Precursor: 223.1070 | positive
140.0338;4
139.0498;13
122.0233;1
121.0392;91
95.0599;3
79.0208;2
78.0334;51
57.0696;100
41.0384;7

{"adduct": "[M+H]+", "formula": "C11H14N2O3", "smiles": "CC(C)(C)C(=O)Nc1ccncc1C(=O)O", "instrument": "Orbitrap ID-X", "collision_energy": "60% (normalized)"}
